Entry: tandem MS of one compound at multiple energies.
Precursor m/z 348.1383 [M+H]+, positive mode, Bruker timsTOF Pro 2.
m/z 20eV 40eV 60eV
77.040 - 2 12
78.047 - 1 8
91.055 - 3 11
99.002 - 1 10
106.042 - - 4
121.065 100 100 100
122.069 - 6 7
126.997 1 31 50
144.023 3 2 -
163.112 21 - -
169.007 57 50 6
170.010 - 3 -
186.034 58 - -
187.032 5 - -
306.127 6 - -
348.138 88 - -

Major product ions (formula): 169.007 C6H5N2O2S+, 163.112 C11H15O+, 126.997 C4H3N2OS+, 121.065 C8H9O+, 99.002 C3H3N2S+, 91.055 C7H7+, 77.040 C6H5+. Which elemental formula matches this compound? C17H21N3O3S. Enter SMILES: COc1ccc(CCC(C)NC(=O)c2csc(NC(C)=O)n2)cc1. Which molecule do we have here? 2-acetamido-N-[4-(4-methoxyphenyl)butan-2-yl]-1,3-thiazole-4-carboxamide.
